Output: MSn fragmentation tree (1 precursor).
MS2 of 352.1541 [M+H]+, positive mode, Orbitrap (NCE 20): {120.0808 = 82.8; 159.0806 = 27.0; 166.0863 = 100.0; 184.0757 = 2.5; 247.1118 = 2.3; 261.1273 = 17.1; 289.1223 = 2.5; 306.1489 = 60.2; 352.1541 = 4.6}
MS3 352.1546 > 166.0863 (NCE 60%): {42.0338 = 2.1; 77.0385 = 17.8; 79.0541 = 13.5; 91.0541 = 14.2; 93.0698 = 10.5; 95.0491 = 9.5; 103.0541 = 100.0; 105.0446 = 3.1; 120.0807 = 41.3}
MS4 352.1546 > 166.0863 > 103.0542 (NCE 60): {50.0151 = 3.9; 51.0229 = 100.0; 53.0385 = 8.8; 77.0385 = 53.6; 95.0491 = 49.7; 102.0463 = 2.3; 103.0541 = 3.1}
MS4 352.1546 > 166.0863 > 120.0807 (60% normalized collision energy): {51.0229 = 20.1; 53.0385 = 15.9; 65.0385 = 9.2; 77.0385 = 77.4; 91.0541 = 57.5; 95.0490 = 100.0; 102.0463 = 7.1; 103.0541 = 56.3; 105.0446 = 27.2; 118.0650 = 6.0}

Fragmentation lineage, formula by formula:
C21H22NO4+ -(C12H10O2)-> C9H12NO2+ -(CH5NO2)-> C8H7+
C21H22NO4+ -(C12H10O2)-> C9H12NO2+ -(CH2O2)-> C8H10N+
FORMULA	C21H21NO4
SMILES	Cc1cc2occ(CC(=O)NC(Cc3ccccc3)C(=O)O)c2cc1C
